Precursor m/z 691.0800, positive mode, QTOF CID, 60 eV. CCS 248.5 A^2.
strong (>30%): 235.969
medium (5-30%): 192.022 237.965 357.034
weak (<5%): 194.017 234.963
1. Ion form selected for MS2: [2M+Na]+
2. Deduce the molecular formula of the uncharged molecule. C15H14N2O3S2
3. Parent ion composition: C30H28N4NaO6S4+
4. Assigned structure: COc1cccc(CS(=O)Cc2noc(-c3ccsc3)n2)c1
5. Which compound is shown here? 3-{[(3-methoxyphenyl)methanesulfinyl]methyl}-5-(thiophen-3-yl)-1,2,4-oxadiazole
